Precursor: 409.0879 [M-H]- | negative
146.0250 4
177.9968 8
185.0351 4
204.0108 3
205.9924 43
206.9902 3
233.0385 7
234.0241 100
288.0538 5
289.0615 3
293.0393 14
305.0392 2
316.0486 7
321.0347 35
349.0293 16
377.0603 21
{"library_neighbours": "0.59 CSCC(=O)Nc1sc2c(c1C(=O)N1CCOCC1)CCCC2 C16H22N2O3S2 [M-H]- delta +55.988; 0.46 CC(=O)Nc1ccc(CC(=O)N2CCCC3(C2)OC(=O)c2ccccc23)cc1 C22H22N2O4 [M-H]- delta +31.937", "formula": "C21H18N2O5S", "fragments": "377.0603 C20H13N2O4S-; 349.0293 C18H9N2O4S-; 321.0347 C17H9N2O3S-", "smiles": "COC(=O)Cc1ccccc1C(=O)Nc1nc(-c2ccc3c(c2)OCCO3)cs1", "name": "methyl 2-(2-{[4-(2,3-dihydro-1,4-benzodioxin-6-yl)-1,3-thiazol-2-yl]carbamoyl}phenyl)acetate", "instrument": "Bruker timsTOF Pro 2", "collision_energy": "40 eV", "ccs": "203.4"}
